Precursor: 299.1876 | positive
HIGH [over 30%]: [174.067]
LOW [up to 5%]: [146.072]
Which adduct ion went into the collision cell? [M+H]+. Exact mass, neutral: 298.1794. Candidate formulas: C14H23FN4O2 (-0.6 ppm), C9H24ClFN8 (+2.3 ppm), C17H22N4O (+3.2 ppm), C12H22F4N4 (+7.6 ppm); 16 CHNOPSFCl formulas within 10 ppm. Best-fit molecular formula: C17H22N4O. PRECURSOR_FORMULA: C17H23N4O+. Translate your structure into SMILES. Cc1cc(C)n2ncc(C(=O)N3CCC4(CCC4)CC3)c2n1. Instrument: Bruker timsTOF Pro 2. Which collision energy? 40 eV. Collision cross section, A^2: 171.6.
